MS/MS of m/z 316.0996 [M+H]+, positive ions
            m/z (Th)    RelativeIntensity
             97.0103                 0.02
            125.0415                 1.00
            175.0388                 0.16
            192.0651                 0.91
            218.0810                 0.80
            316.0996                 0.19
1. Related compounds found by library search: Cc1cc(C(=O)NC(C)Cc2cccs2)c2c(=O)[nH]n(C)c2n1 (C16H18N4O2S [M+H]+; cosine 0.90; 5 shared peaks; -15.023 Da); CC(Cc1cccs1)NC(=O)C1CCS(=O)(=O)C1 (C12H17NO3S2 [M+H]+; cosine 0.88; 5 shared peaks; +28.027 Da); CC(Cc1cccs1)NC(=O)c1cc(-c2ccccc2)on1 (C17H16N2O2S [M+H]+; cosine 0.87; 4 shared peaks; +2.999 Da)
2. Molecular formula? C17H17NO3S
3. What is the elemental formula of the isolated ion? C17H18NO3S+
4. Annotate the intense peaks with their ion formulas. 218.0810 C12H12NO3+; 192.0651 C10H10NO3+; 175.0388 C10H7O3+; 125.0415 C7H9S+
5. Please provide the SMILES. c1(OC)cccc2cc(C(=O)NC(C)Cc3cccs3)oc12
6. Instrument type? Orbitrap ID-X
7. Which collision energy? 15% (normalized)
